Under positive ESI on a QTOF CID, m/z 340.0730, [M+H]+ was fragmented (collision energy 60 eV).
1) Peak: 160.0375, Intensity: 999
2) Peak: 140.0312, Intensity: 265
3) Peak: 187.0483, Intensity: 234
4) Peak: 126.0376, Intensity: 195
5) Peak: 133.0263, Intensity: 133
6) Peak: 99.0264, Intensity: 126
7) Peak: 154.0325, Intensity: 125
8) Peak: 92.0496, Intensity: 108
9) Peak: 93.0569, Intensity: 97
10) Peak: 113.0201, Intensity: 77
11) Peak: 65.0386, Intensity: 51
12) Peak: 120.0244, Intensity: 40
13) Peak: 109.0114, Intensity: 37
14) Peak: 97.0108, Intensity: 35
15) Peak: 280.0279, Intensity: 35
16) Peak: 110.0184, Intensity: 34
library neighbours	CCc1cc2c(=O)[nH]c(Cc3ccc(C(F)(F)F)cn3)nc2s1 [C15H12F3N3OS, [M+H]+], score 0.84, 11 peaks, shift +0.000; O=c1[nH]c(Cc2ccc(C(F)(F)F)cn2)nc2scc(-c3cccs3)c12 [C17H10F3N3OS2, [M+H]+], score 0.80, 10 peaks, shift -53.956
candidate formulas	C17H16ClF2NS (-0.8 ppm), C15H12F3N3OS (+1.2 ppm), C14H17ClF3NOS (-4.2 ppm), C11H21Cl2F2NO2S (+5.6 ppm); 99 CHNOPSFCl formulas within 10 ppm
formula	C15H12F3N3OS
fragments	160.0375 C7H5F3N+, 120.0244 C7H3FN+, 113.0201 C6H3F2+, 93.0569 C6H7N+, 92.0496 C6H6N+
name	5,6-dimethyl-2-{[5-(trifluoromethyl)pyridin-2-yl]methyl}-3H,4H-thieno[2,3-d]pyrimidin-4-one
smiles	Cc1sc2nc(Cc3ccc(C(F)(F)F)cn3)[nH]c(=O)c2c1C
